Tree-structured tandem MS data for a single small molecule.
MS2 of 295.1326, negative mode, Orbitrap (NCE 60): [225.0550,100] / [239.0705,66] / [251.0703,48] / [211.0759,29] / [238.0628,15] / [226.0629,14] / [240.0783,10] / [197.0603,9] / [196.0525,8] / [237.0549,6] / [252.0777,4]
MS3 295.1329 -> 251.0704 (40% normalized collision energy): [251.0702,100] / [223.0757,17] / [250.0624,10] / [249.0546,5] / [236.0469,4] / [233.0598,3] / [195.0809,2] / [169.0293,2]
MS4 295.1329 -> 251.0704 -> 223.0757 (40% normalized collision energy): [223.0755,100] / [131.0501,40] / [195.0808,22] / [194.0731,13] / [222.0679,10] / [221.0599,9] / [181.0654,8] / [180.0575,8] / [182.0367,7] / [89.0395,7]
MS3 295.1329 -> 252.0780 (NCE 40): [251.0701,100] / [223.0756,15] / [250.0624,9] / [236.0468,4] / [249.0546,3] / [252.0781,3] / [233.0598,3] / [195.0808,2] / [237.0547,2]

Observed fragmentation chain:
C19H19O3- -(C3H8)-> C16H11O3- -(CO)-> C15H11O2-
C19H19O3- -(C3H7)-> C16H12O3-
Question: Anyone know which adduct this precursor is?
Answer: [M-H]-
Question: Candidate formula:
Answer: C19H20O3
Question: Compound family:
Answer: Organoheterocyclic compounds > Benzofurans > Dibenzofurans
Question: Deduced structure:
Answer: CC(C)=CCc1c(O)cc2oc3cc(C)cc(O)c3c2c1C
